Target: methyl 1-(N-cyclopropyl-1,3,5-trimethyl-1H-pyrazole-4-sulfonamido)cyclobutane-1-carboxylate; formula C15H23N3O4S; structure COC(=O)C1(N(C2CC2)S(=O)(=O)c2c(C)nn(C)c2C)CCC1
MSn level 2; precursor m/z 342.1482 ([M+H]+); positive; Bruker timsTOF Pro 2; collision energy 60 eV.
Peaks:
```text
66.034 | 3
70.066 | 3
80.050 | 8 (C5H6N+)
81.058 | 5 (C5H7N+)
82.066 | 10 (C5H8N+)
94.066 | 20 (C6H8N+)
95.061 | 14 (C5H7N2+)
108.081 | 2 (C7H10N+)
109.077 | 39 (C6H9N2+)
110.084 | 100 (C6H10N2+)
158.051 | 4
175.054 | 4 (C6H11N2O2S+)
```
